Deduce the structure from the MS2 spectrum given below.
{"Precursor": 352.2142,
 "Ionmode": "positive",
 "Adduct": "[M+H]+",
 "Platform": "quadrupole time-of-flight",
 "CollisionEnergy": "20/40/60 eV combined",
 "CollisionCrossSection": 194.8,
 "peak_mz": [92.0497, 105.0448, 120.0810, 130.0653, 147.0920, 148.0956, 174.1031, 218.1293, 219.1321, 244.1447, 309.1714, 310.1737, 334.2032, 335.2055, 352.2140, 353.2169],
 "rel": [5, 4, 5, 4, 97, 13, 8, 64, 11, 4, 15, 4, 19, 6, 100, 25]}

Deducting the [M+H]+ adduct from the precursor gives 352.2142 - 1.0073 = 351.2069 Da.
23 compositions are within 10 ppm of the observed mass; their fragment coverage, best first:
C20H25N5O +2.9 ppm, 79%
C17H26FN5O2 -0.4 ppm, 72%
C18H30N3O2P -1.8 ppm, 67%
C17H29N5OS -6.7 ppm, 67%
Since C20H25N5O explains more fragment intensity than any rival, it was chosen (+2.9 ppm, RDBE 11).
Proposed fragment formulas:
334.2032 C20H24N5+, loss of water (H2O)
309.1714 C18H21N4O+, loss of C2H5N
218.1293 C12H16N3O+, loss of C8H10N2
174.1031 C10H12N3+, loss of C10H14N2O
147.0920 C9H11N2+, loss of C11H15N3O
Structural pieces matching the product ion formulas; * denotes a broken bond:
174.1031 *N1CCN(Cc2ccncc2)CC1
147.0920 *c1cc(N2CCCC2)ccn1
Taken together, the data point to O=C(c1cc(N2CCCC2)ccn1)N1CCN(Cc2ccncc2)CC1 (C20H25N5O).
